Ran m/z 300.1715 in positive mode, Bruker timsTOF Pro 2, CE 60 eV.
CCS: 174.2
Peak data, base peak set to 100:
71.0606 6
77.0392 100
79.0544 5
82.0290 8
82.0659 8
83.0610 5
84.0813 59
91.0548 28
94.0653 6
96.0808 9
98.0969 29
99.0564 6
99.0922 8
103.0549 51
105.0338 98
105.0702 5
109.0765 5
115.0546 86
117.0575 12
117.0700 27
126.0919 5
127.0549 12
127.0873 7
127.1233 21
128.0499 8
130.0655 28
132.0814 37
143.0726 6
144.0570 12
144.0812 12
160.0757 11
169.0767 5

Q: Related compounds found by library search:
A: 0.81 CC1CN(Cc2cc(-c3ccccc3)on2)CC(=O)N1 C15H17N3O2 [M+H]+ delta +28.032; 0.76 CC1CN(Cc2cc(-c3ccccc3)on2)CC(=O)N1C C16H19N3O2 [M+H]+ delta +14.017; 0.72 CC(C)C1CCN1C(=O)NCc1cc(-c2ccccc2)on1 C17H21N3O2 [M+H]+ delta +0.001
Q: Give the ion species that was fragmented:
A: [M+H]+
Q: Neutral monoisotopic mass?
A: 299.1634
Q: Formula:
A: C17H21N3O2
Q: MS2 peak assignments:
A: 160.0757 C10H10NO+; 132.0814 C9H10N+; 130.0655 C9H8N+; 127.1233 C7H15N2+; 117.0575 C8H7N+; 98.0969 C6H12N+; 84.0813 C5H10N+; 77.0392 C6H5+
Q: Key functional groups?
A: lactam; tertiary amine; benzene ring; piperazine
Q: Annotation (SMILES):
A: CC(C)C1C(=O)NCCN1Cc1cc(-c2ccccc2)on1
Q: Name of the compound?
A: 4-[(5-phenyl-1,2-oxazol-3-yl)methyl]-3-(propan-2-yl)piperazin-2-one
